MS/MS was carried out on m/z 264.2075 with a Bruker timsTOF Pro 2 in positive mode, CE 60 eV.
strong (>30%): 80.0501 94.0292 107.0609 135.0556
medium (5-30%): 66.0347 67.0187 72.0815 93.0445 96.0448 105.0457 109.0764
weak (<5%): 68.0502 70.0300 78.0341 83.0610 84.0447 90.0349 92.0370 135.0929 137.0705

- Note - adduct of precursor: [M+H]+
- So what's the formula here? C15H25N3O
- Structural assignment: CCCCN(C(=O)c1cnc(C)nc1C)C(C)CC
- What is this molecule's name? N-(butan-2-yl)-N-butyl-2,4-dimethylpyrimidine-5-carboxamide
